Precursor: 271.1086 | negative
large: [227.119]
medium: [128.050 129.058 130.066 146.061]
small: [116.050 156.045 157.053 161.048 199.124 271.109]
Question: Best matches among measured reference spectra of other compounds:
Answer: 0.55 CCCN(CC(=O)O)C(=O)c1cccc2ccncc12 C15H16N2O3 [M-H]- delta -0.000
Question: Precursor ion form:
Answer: [M-H]-
Question: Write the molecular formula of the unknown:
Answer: C15H16N2O3
Question: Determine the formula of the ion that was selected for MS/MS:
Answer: C15H15N2O3-
Question: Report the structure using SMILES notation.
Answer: O=C(O)c1cn(CC(=O)N2CCCC2)c2ccccc12
Question: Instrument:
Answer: Orbitrap ID-X
Question: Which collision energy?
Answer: NCE 30
